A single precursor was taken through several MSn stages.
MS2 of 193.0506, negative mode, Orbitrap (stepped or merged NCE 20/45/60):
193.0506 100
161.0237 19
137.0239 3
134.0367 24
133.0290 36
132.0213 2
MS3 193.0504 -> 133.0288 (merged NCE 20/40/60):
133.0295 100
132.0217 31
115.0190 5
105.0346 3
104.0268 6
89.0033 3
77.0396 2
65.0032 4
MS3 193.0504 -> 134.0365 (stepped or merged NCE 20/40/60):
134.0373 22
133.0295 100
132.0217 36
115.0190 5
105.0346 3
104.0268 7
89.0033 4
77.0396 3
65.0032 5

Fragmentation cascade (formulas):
C10H9O4- -(C2H4O2)-> C8H5O2-
C10H9O4- -(C2H3O2)-> C8H6O2-
- Which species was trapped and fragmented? [M-H]-
- So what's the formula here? C10H10O4
- Assign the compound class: Phenylpropanoids and polyketides > Cinnamic acids and derivatives
- Predicted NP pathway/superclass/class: Shikimates and Phenylpropanoids; Phenylpropanoids (C6-C3)
- Structure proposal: COC(=O)C=Cc1ccc(O)c(O)c1
- What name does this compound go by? Methyl caffeate
